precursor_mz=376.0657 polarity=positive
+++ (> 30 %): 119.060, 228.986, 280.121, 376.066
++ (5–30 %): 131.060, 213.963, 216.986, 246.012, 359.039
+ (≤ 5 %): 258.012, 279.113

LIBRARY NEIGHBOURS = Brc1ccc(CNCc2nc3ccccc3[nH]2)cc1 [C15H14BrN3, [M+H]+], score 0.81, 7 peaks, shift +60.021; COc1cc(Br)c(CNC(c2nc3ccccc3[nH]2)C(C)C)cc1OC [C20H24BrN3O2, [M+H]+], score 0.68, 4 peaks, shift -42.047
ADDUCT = [M+H]+
FORMULA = C17H18BrN3O2
PRECURSOR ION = C17H19BrN3O2+
FRAGMENTS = 280.121 C17H16N2O2+; 228.986 C9H10BrO2+; 119.060 C7H7N2+
SMILES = COc1cc(Br)cc(CNCc2nc3ccccc3[nH]2)c1OC
INSTRUMENT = Orbitrap ID-X
COLLISION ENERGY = NCE 20
